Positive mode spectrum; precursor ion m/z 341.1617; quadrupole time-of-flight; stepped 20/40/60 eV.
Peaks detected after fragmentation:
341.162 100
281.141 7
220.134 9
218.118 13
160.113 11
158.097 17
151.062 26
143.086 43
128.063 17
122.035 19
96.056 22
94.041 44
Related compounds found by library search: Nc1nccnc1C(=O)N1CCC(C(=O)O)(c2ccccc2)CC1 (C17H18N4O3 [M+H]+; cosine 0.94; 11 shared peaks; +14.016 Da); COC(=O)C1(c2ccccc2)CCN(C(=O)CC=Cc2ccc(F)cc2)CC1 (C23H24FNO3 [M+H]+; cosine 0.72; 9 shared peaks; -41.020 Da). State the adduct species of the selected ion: [M+H]+. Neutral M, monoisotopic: 340.1535. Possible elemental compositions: C15H29FO3S2 (+0.6 ppm), C9H22FN8O3P (+2.3 ppm), C18H20N4O3 (+2.6 ppm), C13H26FN2O5P (-5.6 ppm); 48 CHNOPSFCl formulas within 10 ppm. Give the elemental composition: C18H20N4O3. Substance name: methyl 1-(3-aminopyrazine-2-carbonyl)-4-phenylpiperidine-4-carboxylate. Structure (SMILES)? COC(=O)C1(c2ccccc2)CCN(C(=O)c2nccnc2N)CC1.
